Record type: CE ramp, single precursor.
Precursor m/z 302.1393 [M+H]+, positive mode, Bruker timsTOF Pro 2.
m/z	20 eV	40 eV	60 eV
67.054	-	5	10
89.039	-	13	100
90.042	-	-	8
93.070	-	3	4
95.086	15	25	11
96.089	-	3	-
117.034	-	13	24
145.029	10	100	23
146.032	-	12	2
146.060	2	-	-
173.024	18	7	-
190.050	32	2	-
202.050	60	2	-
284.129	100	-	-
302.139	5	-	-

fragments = 284.129 C17H18NO3+; 202.050 C11H8NO3+; 190.050 C10H8NO3+; 173.024 C10H5O3+; 145.029 C9H5O2+; 117.034 C8H5O+; 95.086 C7H11+
formula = C17H19NO4
smiles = O=C(NCC1CCCC(O)C1)c1cc2ccccc2c(=O)o1
name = N-[(3-hydroxycyclohexyl)methyl]-1-oxo-1H-isochromene-3-carboxamide
